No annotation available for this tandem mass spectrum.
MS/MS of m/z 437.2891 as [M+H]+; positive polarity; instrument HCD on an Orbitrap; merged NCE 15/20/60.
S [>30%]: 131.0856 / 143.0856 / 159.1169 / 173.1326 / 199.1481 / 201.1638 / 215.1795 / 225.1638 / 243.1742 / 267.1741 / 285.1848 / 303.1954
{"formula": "C25H40O6", "name": "Simvastatin acid", "smiles": "C(=O)(O)CC(O)CC(O)CCC1C(C)C=CC2=CC(C)CC(OC(=O)C(C)(C)CC)C21"}
